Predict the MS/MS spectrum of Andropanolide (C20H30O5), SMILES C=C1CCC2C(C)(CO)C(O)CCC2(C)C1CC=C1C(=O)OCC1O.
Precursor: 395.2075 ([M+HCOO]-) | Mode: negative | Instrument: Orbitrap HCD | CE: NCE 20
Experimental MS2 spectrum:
BEGIN PEAKS
MZ:44.998 height:999
MZ:287.200 height:275
MZ:331.189 height:433
MZ:349.199 height:39
MZ:395.205 height:25
END PEAKS
